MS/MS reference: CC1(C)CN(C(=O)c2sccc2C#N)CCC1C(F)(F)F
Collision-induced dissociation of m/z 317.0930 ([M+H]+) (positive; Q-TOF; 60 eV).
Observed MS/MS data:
64.0183;4 C4H2N+
77.0388;3
83.0294;2 C5H4F+
97.0452;2 C6H6F+
107.9903;11 C5H2NS+
110.0059;3 C5H4NS+
127.0794;2
135.9856;100 C6H2NOS+
137.9811;5
